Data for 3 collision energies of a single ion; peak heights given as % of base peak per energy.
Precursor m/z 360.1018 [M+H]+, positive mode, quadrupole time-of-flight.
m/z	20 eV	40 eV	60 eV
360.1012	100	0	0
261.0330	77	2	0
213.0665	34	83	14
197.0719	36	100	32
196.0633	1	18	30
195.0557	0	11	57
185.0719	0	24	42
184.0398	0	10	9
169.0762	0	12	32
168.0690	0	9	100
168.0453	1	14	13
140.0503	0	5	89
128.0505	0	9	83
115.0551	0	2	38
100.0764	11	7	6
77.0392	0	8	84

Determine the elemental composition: C17H17N3O4S. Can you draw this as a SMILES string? C1CN(S(=O)(=O)c2cnc3onc(-c4ccccc4)c3c2)CCC1O.
